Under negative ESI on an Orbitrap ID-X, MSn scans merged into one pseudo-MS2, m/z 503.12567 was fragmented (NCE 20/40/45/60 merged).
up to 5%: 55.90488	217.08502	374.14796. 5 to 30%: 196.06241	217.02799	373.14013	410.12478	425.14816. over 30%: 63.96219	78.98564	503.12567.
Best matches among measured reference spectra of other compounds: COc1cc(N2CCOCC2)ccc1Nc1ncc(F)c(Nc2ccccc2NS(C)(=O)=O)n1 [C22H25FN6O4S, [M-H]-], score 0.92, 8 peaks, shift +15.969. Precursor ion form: [M-H]-. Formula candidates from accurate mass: C23H20N8O4S (+0.2 ppm), C20H18F2N8O6 (+2.4 ppm), C19H27F2N6O2PS2 (-2.6 ppm), C22H25ClN6O4S (-3.4 ppm); 255 CHNOPSFCl formulas within 5 ppm. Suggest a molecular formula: C22H25ClN6O4S. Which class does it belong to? Organoheterocyclic compounds > Oxazinanes > Morpholines. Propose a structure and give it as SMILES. COc1cc(N2CCOCC2)ccc1Nc1ncc(Cl)c(Nc2ccccc2NS(C)(=O)=O)n1.
